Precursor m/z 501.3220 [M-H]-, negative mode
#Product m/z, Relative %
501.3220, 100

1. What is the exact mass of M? 502.3294
2. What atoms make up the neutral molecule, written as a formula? C30H46O6
3. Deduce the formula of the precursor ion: C30H45O6-
4. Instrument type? Orbitrap ID-X
5. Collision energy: NCE 20
